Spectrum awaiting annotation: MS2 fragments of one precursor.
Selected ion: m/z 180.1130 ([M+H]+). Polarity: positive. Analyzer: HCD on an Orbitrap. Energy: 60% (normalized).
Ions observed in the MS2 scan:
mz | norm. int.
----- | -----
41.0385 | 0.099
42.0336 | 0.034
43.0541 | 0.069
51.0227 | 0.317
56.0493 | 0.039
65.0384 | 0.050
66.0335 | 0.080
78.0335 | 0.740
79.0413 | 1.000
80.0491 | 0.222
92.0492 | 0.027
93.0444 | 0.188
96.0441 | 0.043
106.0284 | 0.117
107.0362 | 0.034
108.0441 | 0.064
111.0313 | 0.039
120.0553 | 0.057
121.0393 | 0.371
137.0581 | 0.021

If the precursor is [M+H]+, then M = 180.1130 - 1.0073 = 179.1057 Da.
Result: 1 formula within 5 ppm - C9H13N3O, -0.8 ppm, RDBE 5.
Interpretation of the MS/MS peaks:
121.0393 C6H5N2O+, loss of C3H9N
108.0441 C6H6NO+, loss of C3H8N2
106.0284 C6H4NO+, loss of C3H10N2
93.0444 C5H5N2+, loss of C4H9NO
80.0491 C5H6N+, loss of C4H8N2O
79.0413 C5H5N+, loss of C4H9N2O
78.0335 C5H4N+, loss of C4H10N2O
43.0541 C3H7+, loss of C6H7N3O
41.0385 C3H5+, loss of C6H9N3O
Cleaved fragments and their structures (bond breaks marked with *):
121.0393 *NC(=O)c1ccncc1
108.0441 *C(=O)c1ccncc1
106.0284 *C(=O)c1ccncc1
80.0491 *c1ccncc1
Which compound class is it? Pyridines and derivatives / Pyridinecarboxylic acids and derivatives
What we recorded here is iproniazid, with formula C9H13N3O and SMILES CC(C)NNC(=O)c1ccncc1.
